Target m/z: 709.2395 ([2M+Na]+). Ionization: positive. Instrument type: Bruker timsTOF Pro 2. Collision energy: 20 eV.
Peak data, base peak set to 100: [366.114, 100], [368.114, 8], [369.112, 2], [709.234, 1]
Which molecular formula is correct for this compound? C19H21NO3S.
